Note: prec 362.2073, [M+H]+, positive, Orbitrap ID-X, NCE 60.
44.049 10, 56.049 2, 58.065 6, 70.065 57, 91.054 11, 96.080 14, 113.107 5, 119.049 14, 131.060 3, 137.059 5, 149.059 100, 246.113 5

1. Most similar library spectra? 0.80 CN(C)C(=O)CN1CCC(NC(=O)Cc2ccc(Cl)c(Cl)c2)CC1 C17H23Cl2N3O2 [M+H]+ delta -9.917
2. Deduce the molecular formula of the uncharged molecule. C19H27N3O4
3. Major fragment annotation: 149.059 C9H9O2+, 96.080 C6H10N+, 70.065 C4H8N+
4. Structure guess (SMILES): CC(C(=O)NC1CCN(CC(=O)N(C)C)CC1)c1ccc2c(c1)OCO2
